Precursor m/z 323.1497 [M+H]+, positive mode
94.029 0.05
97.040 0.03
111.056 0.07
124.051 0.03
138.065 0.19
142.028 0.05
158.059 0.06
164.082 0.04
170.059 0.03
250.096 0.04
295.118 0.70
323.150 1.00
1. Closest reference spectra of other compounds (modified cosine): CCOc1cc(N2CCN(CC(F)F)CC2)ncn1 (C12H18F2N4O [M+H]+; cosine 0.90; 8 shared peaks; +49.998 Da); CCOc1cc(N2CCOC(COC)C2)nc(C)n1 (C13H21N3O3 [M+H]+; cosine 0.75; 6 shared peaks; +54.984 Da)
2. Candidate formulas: C18H26OS2 (-0.3 ppm), C13H19ClN8 (+0.9 ppm), C13H18F4N4O (+2.3 ppm), C17H23ClN2O2 (-7.4 ppm); 37 CHNOPSFCl formulas within 10 ppm
3. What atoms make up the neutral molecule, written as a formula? C13H18F4N4O
4. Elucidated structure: CCOc1cc(N2CCN(CC(F)(F)C(F)F)CC2)ncn1
5. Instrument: Bruker timsTOF Pro 2
6. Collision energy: stepped 20/40/60 eV
7. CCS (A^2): 172.4
